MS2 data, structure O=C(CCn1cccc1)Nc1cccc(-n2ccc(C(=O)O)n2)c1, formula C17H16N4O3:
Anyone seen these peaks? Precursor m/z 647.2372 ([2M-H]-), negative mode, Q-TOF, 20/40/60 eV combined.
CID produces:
strong (>30%): 279.126 [C16H15N4O-] 323.116 [C17H15N4O3-]
medium (5-30%): 158.073 [C9H8N3-] 212.084 [C12H10N3O-]
weak (<5%): 194.073 [C12H8N3-]
